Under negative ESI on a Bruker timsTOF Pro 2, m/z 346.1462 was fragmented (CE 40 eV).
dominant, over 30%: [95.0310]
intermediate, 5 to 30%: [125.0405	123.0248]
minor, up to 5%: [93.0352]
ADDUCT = [M-H]-
FORMULA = C19H22FNO4
SMILES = O=C(O)C12CC(C(=O)N3CCC(OCc4ccc(F)cc4)CC3)(C1)C2
